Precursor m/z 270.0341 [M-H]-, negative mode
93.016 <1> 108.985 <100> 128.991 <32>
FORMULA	C12H11ClFNO3
GROUPS	carboxylic acid, amide, benzene ring, pyrrolidine, aryl fluoride, aryl chloride
SMILES	O=C(O)C1CCN(C(=O)c2ccc(Cl)cc2F)C1
INSTRUMENT	Bruker timsTOF Pro 2
COLLISION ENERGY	60 eV
CCS	171.7
